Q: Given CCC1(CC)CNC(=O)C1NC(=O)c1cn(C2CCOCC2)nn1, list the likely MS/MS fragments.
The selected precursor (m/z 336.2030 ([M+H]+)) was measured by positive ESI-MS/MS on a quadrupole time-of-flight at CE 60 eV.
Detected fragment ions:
mass	94.0654	112.0761	96.0196	85.0648	100.1123	111.0680	95.0606	80.0496	82.0652	122.0605	140.1072	96.0450	106.0654	96.0810	82.0523	112.1124	122.0965	84.0809	121.0777	108.0807
relative abundance	100	100	94	75	54	44	42	39	35	33	32	31	30	28	26	24	21	20	20	20
